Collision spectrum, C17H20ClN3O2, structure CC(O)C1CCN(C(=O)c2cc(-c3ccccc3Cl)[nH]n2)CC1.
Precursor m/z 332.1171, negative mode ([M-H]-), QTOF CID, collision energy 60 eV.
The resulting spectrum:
64.005 (32) 66.033 (43) 141.045 (87) 174.997 (74) 177.021 (100) 252.116 (39) 288.088 (22) 332.117 (22)
